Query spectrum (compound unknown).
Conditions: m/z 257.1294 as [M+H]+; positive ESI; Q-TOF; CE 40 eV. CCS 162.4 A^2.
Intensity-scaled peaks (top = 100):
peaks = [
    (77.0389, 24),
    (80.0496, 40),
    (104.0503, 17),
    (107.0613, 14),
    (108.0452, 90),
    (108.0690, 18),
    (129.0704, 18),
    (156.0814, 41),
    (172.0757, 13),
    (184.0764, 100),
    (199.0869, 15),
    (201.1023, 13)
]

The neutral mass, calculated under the [M+H]+ assumption, is 257.1294 - 1.0073 = 256.1221 Da.
Only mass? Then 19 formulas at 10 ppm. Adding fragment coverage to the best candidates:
C6H18FN6O2P +3.3 ppm, 59%
C15H16N2O2 +3.7 ppm, 100%
C10H17ClN6 +7.0 ppm, 79%
C8H13FN8O +9.7 ppm, 100%
Coverage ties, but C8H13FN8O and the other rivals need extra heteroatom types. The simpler C15H16N2O2 is right (+3.7 ppm; RDBE 9).
How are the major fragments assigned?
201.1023 C12H13N2O+, loss of C3H4O
199.0869 C12H11N2O+, loss of C3H6O
184.0764 C12H10NO+, loss of C3H7NO
156.0814 C11H10N+, loss of C4H7NO2
108.0690 C6H8N2+, loss of C9H9O2
108.0452 C6H6NO+, loss of C9H11NO
107.0613 C6H7N2+, loss of C9H10O2
80.0496 C5H6N+, loss of C10H11NO2
77.0389 C6H5+, loss of C9H12N2O2; phenyl
Which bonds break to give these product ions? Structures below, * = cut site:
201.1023 *NCc1ccc(Oc2ccccc2)nc1
199.0869 *NCc1ccc(Oc2ccccc2)nc1
184.0764 *Cc1ccc(Oc2ccccc2)nc1
108.0690 *NCc1ccc(*)nc1
What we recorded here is N-[(6-phenoxypyridin-3-yl)methyl]propanamide, with formula C15H16N2O2 and SMILES CCC(=O)NCc1ccc(Oc2ccccc2)nc1.
